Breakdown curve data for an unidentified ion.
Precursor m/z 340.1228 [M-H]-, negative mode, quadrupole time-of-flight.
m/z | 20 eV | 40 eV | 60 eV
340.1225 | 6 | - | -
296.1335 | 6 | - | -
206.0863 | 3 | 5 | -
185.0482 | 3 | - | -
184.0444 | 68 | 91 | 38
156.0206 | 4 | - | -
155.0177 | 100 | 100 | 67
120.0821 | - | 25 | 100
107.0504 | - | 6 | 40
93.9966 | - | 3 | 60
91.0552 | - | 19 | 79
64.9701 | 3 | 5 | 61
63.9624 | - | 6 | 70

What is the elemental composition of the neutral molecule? C16H23NO5S. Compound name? 2-[(4-methoxycyclohexyl)(methyl)sulfamoyl]-4-methylbenzoic acid. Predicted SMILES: COC1CCC(N(C)S(=O)(=O)c2cc(C)ccc2C(=O)O)CC1.
